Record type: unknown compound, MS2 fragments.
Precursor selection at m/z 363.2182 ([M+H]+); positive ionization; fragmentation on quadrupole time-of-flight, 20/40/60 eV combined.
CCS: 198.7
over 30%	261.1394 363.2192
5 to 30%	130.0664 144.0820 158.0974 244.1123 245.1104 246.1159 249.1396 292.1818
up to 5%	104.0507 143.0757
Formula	C22H26N4O
Smiles	c1ccccc1-n1cc(CN(C)C(=O)NCC)c(-c2ccc(C)c(C)c2)n1
